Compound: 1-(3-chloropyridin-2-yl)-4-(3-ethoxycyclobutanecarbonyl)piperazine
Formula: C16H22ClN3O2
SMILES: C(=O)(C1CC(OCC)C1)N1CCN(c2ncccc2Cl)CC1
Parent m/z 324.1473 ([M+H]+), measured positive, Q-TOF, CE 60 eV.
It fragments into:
(111.995, 503),(119.061, 128),(128.027, 173),(129.022, 121),(153.022, 186),(155.038, 999),(181.053, 128),(182.050, 111)
CCS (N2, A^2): 175.6
